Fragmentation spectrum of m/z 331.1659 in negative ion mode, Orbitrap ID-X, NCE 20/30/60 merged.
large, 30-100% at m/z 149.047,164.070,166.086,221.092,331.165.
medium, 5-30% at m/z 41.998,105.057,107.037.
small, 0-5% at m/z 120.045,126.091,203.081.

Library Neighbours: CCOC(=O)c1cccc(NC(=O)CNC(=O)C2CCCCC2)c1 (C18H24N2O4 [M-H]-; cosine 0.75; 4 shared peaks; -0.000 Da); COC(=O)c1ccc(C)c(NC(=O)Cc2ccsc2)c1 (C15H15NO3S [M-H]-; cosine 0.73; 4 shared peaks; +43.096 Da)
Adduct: [M-H]-
Neutral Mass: 332.1736
Formula: C18H24N2O4
Fragments: 221.092 C11H13N2O3-, 166.086 C9H12NO2-, 164.070 C9H10NO2-, 149.047 C8H7NO2-, 105.057 C7H7N-
Smiles: COC(=O)c1ccc(NC(=O)CNC(=O)C2CCCCC2)c(C)c1
